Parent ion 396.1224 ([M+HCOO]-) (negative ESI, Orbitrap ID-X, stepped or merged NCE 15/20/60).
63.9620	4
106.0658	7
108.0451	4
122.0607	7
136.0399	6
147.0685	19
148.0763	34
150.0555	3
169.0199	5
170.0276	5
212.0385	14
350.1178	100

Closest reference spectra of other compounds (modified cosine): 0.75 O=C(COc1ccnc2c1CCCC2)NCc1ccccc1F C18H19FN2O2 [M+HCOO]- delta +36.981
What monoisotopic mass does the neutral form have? 351.1253
Empirical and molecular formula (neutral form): C16H21N3O4S
What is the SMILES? CC(=O)Nc1cc(S(=O)(=O)N2CCN(C3CC3)C(=O)C2)ccc1C
